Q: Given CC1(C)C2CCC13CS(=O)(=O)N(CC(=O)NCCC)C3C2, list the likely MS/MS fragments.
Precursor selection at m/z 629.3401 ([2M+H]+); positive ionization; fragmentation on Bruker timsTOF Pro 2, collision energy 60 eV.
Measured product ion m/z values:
79.055 / 6 = C6H7+
93.071 / 20 = C7H9+
107.086 / 31 = C8H11+
117.103 / 59 = C5H13N2O+
135.118 / 88 = C10H15+
148.045 / 3
162.058 / 3
163.056 / 3
164.142 / 4 = C11H18N+
228.106 / 100 = C11H18NO2S+
251.212 / 27 = C15H27N2O+
258.153 / 2
Ion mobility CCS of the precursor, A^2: 249.8
